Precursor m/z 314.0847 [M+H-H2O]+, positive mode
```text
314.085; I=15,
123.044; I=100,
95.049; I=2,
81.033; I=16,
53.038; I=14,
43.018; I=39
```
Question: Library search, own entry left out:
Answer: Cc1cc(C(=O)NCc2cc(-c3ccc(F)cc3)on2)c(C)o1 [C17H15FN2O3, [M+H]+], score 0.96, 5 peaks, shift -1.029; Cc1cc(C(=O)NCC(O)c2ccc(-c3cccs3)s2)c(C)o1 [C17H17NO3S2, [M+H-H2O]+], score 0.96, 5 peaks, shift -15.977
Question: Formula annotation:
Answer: C17H17NO4S
Question: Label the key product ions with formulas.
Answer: 123.044 C7H7O2+; 81.033 C5H5O+; 53.038 C4H5+; 43.018 C2H3O+
Question: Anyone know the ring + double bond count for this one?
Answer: 10
Question: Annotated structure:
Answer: Cc1cc(C(=O)NCC(O)(c2ccoc2)c2cccs2)c(C)o1
Question: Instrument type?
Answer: Orbitrap ID-X, MSn scans merged into one pseudo-MS2
Question: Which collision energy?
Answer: stepped or merged NCE 15/20/40/60
